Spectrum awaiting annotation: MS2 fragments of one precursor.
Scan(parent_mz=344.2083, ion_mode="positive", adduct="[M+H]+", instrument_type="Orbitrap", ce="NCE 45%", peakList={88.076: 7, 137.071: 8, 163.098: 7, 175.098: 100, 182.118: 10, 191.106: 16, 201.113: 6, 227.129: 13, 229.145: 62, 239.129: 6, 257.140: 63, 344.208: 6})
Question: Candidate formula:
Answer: C18H25N5O2
Question: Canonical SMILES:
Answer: CCc1c[nH]c2ncnc(N3CCC(C(=O)N4CCOCC4)CC3)c12
